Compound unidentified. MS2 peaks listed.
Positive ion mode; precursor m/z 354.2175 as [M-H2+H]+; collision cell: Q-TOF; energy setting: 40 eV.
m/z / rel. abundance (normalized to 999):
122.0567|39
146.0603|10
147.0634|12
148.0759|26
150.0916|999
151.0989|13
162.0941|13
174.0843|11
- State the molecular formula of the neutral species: C21H29N3O2
- Annotated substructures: amide; aniline nitrogen; benzene ring
- Connectivity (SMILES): CCN1CC(CN(C)C(=O)c2cc(C)n(CC)c2C)Oc2ccccc21
